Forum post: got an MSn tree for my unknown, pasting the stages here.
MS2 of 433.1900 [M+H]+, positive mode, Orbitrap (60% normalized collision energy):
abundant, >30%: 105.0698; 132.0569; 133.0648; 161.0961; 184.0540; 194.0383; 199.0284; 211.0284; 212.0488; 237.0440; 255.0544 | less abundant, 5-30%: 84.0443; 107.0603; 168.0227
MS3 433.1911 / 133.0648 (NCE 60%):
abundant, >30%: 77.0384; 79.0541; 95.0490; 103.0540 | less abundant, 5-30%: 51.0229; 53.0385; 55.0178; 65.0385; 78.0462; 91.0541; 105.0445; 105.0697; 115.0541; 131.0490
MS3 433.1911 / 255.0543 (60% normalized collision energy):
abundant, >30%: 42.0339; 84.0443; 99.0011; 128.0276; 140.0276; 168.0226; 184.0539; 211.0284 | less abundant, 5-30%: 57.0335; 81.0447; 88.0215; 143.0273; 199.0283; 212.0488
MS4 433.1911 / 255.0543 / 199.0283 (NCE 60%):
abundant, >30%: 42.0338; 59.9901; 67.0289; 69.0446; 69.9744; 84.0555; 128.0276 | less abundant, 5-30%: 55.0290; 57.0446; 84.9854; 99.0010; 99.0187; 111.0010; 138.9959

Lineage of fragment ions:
C21H29N4O4S+, minus C12H20N4O3S gives C9H9O+
C21H29N4O4S+, minus C12H18O gives C9H11N4O3S+, minus C3H4O gives C6H7N4O2S+
- What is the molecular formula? C21H28N4O4S
- Assigned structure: CCc1ccc(OCC(O)Cn2c(SC(C)CC)nc3c2c(=O)[nH]c(=O)n3C)cc1
- Exam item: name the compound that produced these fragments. 8-butan-2-ylsulfanyl-7-[3-(4-ethylphenoxy)-2-hydroxypropyl]-3-methylpurine-2,6-dione
